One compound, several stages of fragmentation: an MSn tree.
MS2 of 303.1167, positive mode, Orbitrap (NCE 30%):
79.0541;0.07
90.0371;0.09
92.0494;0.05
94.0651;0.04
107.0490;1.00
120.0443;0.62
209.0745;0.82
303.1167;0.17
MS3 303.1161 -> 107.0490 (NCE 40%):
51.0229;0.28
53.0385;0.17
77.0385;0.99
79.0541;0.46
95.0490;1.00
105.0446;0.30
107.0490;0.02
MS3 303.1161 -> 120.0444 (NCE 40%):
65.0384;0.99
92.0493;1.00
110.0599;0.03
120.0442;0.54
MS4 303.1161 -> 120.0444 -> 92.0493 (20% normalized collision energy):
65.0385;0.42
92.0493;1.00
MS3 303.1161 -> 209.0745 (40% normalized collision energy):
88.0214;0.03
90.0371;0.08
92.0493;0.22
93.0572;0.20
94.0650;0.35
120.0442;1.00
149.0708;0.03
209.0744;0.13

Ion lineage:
C16H19N2O2S+ -(C9H12N2OS)-> C7H7O+
C16H19N2O2S+ -(C9H13NOS)-> C7H6NO+ -(CO)-> C6H6N+
C16H19N2O2S+ -(C6H6O)-> C10H13N2OS+
adduct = [M+H]+
formula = C16H18N2O2S
smiles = O=C(Cc1cccnc1)N1CCSC(c2ccco2)CC1
